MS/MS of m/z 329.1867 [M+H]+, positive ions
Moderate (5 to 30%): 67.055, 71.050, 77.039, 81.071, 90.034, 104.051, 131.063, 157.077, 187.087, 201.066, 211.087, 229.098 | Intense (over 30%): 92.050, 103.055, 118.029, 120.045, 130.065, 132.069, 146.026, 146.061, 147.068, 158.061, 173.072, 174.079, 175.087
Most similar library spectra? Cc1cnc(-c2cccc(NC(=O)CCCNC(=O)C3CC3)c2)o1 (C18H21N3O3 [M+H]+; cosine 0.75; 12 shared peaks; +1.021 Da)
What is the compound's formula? C19H24N2O3
Which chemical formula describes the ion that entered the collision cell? C19H25N2O3+
What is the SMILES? Cc1cnc(-c2cccc(NC(=O)C3CCCOC3C(C)C)c2)o1
Library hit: rac-(2R,3R)-N-[3-(5-methyl-1,3-oxazol-2-yl)phenyl]-2-(propan-2-yl)oxane-3-carboxamide
Instrument: Bruker timsTOF Pro 2
Collision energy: 60 eV
Collision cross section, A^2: 188.3
